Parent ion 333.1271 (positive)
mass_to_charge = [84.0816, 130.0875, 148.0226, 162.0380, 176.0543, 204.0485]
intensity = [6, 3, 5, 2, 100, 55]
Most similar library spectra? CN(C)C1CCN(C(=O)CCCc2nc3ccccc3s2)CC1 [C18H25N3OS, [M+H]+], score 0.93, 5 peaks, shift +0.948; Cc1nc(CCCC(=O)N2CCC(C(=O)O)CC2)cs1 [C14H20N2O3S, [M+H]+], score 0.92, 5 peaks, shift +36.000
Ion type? [M+H]+
Exact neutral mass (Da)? 332.1195
Formulas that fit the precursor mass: C17H20N2O3S (+1.1 ppm), C12H15F3N6O2 (-3.1 ppm), C18H13FN6 (+3.8 ppm), C13H20N2O8 (-6.4 ppm), C14H22Cl2N4O (+8.3 ppm); 72 CHNOPSFCl formulas within 10 ppm
What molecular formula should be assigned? C17H20N2O3S
Major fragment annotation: 204.0485 C11H10NOS+, 176.0543 C10H10NS+, 148.0226 C8H6NS+, 84.0816 C5H10N+
Q: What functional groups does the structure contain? carboxylic acid; amide; benzene ring; piperidine; thiazole
Structure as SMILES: C(CC(=O)N1CCCCC1C(=O)O)Cc1nc2ccccc2s1
Instrument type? Bruker timsTOF Pro 2
Which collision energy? 40 eV
Collision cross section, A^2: 175.6
